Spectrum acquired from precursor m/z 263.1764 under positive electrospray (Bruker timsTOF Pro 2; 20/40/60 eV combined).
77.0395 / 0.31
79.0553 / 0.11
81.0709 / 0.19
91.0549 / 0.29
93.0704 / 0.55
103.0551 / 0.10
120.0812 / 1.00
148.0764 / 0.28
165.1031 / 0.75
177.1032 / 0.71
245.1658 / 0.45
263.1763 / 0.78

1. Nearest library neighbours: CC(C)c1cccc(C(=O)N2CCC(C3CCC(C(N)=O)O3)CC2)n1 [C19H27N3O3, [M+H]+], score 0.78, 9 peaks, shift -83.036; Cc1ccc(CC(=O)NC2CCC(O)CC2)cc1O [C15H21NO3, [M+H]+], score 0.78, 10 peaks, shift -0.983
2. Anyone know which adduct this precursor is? [M+H]+
3. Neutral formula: C15H22N2O2
4. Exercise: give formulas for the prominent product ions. 177.1032 C10H13N2O+; 165.1031 C9H13N2O+; 120.0812 C8H10N+
5. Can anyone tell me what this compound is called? 2,2-dimethyl-1-[6-(propan-2-yl)pyridine-2-carbonyl]pyrrolidin-3-ol
6. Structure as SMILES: CC(C)c1cccc(C(=O)N2CCC(O)C2(C)C)n1
